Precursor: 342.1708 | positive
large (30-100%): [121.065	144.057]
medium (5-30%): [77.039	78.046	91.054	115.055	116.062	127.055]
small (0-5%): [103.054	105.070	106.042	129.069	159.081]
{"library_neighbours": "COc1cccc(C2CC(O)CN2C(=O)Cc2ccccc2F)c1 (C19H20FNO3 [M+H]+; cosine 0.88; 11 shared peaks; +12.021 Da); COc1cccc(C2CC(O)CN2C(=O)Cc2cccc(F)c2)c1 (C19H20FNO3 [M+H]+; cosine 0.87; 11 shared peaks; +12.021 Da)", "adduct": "[M+H]+", "neutral_mass": "341.1627", "candidate_formulas": "C17H24FNO5 (-1.0 ppm), C13H20F5N5 (-1.1 ppm), C11H25FN5O4P (+2.1 ppm), C20H23NO4 (+2.4 ppm), C10H21F6N5O (-4.4 ppm); 40 CHNOPSFCl formulas within 10 ppm", "formula": "C20H23NO4", "diagnostic_ions": "121.065 = methoxybenzyl, 91.054 = benzyl/tropylium, 77.039 = phenyl", "smiles": "COc1ccc(CC(=O)N2CC(O)CC2c2cccc(OC)c2)cc1", "name": "1-[4-hydroxy-2-(3-methoxyphenyl)pyrrolidin-1-yl]-2-(4-methoxyphenyl)ethan-1-one", "instrument": "Bruker timsTOF Pro 2", "collision_energy": "60 eV", "ccs": "184.4"}
